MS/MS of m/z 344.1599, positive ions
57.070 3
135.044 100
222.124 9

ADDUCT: [M+H]+
FORMULA: C18H21N3O4
PRECURSOR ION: C18H22N3O4+
RDBE: 10
SMILES: CC(C)(C)c1noc(C2CC(=O)N(Cc3ccc4c(c3)OCO4)C2)n1
INSTRUMENT: Orbitrap ID-X
COLLISION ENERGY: NCE 20%
